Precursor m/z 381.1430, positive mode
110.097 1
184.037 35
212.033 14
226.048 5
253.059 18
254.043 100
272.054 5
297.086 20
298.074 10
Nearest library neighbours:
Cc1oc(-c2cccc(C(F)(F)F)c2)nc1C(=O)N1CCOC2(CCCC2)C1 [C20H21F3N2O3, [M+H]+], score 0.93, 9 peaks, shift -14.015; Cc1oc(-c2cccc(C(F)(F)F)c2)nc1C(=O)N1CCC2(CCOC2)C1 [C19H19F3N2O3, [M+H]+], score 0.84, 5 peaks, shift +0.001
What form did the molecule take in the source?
[M+H]+
Which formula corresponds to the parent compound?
C19H19F3N2O3
Groups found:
amide, benzene ring, morpholine, trifluoromethyl
What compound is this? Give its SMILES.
Cc1oc(-c2cccc(C(F)(F)F)c2)nc1C(=O)N1CCOC2(CCC2)C1
Instrument:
Bruker timsTOF Pro 2
Which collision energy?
40 eV
Collision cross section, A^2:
190.3
